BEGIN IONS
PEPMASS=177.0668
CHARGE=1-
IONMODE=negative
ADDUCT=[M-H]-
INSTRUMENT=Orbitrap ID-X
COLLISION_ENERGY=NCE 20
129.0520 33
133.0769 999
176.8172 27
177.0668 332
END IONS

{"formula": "C9H10N2O2", "smiles": "c1(C(=O)O)c(N)ncc2c1CCC2"}
